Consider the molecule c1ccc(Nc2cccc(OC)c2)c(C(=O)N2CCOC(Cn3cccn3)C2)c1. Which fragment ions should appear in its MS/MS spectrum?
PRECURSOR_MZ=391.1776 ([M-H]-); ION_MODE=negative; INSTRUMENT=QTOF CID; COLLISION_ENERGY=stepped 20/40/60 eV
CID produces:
30-100%: 182.0612 [C12H8NO-] 183.0693 198.0927 [C13H12NO-] 242.0824 391.1774 [C22H23N4O3-]. 0-5%: 67.0305 [C3H3N2-] 162.0557 [C9H8NO2-] 267.1139 [C16H15N2O2-].
